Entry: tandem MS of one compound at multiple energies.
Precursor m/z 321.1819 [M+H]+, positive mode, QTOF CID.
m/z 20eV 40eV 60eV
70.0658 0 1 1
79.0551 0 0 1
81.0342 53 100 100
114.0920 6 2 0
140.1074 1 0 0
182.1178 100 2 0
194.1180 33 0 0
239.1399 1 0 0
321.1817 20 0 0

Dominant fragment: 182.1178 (C10H16NO2+) at low energy, 81.0342 (C5H5O+) at high energy.
Fragments: 194.1180 C11H16NO2+, 182.1178 C10H16NO2+, 81.0342 C5H5O+
Formula: C17H24N2O4
Smiles: N(Cc1ccco1)(CC1CCCO1)C(=O)NC1CC2CCC1O2
